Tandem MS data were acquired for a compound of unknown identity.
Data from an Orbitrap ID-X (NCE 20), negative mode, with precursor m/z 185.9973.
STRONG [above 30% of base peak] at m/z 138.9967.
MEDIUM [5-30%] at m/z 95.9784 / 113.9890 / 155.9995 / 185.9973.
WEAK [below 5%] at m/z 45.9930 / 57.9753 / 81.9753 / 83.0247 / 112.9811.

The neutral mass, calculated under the [M-H]- assumption, is 185.9973 + 1.0073 = 187.0046 Da.
Candidates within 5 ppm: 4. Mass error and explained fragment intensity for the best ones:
C8HF4N +0.3 ppm, 0%
C4H7ClFNO4 -1.0 ppm, 21%
C3H7F2N3S2 -2.0 ppm, 3%
C5H5N3O3S -3.1 ppm, 100%
m/z 81.9753 fits C5H5N3O3S (as C3NS-) and rules out C4H7ClFNO4.
The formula C5H5N3O3S best accounts for the observed fragments, at -3.1 ppm and RDBE 5.
Key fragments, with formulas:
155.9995 C5H4N2O2S-, loss of nitric oxide (NO)
138.9967 C5H3N2OS-, loss of HNO2
113.9890 C3H2N2OS-, loss of C2H2NO2
112.9811 C3HN2OS-, loss of C2H3NO2
95.9784 C3N2S-, loss of C2H4NO3
Cleaved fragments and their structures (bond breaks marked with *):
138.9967 *c1cnc(NC(C)=O)s1
113.9890 *c1ncc([N+](*)=O)s1
112.9811 *c1ncc([N+](*)=O)s1
95.9784 *Nc1ncc(*)s1
So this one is Nithiamide, C5H5N3O3S, with SMILES CC(=O)Nc1ncc([N+](=O)[O-])s1.
